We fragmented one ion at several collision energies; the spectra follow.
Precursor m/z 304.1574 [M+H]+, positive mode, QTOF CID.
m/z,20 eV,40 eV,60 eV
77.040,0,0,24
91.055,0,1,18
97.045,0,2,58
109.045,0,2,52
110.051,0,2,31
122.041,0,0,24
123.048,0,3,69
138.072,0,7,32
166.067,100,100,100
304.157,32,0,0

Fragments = 166.067 C9H9FNO+; 138.072 C8H9FN+; 123.048 C7H6FN+; 122.041 C7H5FN+; 109.045 C7H6F+; 97.045 C6H6F+
Formula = C15H18FN5O
Smiles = Cc1nnc(NC(=O)c2ccc(N(C)C)cc2F)n1C1CC1
